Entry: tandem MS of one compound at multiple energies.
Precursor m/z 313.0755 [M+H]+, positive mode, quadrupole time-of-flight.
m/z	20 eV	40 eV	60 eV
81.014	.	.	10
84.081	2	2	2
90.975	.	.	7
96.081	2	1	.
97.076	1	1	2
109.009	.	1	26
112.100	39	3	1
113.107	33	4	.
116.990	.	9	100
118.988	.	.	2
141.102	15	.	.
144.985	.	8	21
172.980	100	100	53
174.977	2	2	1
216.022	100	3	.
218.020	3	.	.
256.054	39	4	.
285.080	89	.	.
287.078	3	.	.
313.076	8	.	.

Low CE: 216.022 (C9H8ClFNO2+) most intense. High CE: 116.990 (C5H3ClF+) most intense.
Question: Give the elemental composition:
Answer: C14H14ClFN2O3
Question: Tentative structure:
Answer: O=C(c1cc(F)c(O)c(Cl)c1)N1CCN(C2CC2)C(=O)C1
